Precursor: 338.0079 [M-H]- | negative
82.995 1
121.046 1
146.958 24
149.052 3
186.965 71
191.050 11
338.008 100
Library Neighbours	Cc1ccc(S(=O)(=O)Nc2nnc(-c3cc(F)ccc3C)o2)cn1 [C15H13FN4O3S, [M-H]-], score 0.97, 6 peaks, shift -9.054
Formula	C13H10FN3O3S2
Fragments	149.052 C8H6FN2-, 146.958 C4H3O2S2-
Groups	sulfonamide; benzene ring; thiophene; aryl fluoride
Name	N-[5-(5-fluoro-2-methylphenyl)-1,3,4-oxadiazol-2-yl]thiophene-3-sulfonamide
Smiles	o1c(NS(=O)(=O)c2ccsc2)nnc1-c1cc(F)ccc1C
Instrument	Bruker timsTOF Pro 2
Collision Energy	20 eV
Ccs	183.7
